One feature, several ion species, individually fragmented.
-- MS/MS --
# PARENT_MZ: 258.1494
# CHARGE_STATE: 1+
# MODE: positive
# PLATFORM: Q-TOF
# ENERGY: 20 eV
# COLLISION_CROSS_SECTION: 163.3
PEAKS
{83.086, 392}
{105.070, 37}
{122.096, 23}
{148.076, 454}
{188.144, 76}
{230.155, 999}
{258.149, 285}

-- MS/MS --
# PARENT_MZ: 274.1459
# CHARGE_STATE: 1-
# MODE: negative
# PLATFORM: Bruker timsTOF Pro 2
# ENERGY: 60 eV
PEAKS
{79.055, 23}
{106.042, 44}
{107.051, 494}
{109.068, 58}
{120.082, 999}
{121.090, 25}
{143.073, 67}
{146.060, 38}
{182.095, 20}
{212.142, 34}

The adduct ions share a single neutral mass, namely 275.1527 from 258.1494 as [M+H-H2O]+; 275.1532 from 274.1459 as [M-H]-.
FORMULA	C16H21NO3
FRAGMENTS	from the [M+H-H2O]+ precursor, 230.155 C15H20NO+, 188.144 C13H18N+, 148.076 C9H10NO+, 105.070 C8H9+, 83.086 C6H11+
SMILES	Cc1cccc(NC(=O)CC2(C(=O)O)CCCC2)c1C
